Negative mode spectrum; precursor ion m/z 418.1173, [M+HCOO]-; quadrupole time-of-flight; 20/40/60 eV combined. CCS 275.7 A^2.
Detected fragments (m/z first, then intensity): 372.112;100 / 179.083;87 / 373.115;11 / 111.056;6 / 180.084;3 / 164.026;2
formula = C19H20ClN3O3
fragments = 372.112 C19H19ClN3O3-; 179.083 C9H11N2O2-; 111.056 C5H7N2O-
smiles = O=C(NC1CCc2c(Cl)cccc21)N1CCN(C(=O)c2ccco2)CC1
